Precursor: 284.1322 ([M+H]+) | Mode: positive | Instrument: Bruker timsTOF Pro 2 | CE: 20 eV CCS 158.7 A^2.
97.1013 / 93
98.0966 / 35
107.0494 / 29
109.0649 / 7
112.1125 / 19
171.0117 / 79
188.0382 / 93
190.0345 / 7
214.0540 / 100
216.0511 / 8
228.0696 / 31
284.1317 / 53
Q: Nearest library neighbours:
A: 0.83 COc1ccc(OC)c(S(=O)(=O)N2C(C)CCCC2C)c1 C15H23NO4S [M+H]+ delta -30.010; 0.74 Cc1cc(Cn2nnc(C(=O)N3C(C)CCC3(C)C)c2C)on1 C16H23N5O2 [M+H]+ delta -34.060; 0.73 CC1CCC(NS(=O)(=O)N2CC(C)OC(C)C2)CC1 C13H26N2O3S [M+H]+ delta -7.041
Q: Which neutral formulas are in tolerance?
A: C14H21NO3S (+2.5 ppm), C15H14FN5 (+5.7 ppm), C13H24Cl2FN (-7.3 ppm), C7H18FN7O2S (+8.0 ppm); 18 CHNOPSFCl formulas within 10 ppm
Q: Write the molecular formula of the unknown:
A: C14H21NO3S
Q: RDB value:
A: 5
Q: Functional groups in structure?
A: methoxy, sulfonamide, benzene ring, piperidine
Q: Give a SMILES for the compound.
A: COc1cccc(S(=O)(=O)N2C(C)CCCC2C)c1
Q: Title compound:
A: 1-(3-methoxybenzenesulfonyl)-2,6-dimethylpiperidine
